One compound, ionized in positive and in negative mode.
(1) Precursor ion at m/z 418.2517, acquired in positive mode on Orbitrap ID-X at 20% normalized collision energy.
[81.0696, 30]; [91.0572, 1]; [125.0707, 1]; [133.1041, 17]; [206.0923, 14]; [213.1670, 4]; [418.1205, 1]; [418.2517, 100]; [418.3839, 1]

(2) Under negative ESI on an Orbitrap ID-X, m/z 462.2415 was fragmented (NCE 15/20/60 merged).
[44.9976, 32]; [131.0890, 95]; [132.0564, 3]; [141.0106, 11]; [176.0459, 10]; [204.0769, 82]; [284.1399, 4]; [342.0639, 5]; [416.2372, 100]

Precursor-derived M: 417.2444 from 418.2517 as [M+H]+; 417.2433 from 462.2415 as [M+HCOO]-.
Formula: C22H35N3O3Si
Fragments: from the [M+H]+ precursor, 213.1670 C12H25OSi+; 206.0923 C10H12N3O2+; 133.1041 C6H17OSi+; 81.0696 C6H9+
Smiles: CCOC(=O)c1ccc2c(c1)nc(N)n2C1CCC(O[Si](C)(C)C(C)(C)C)CC1
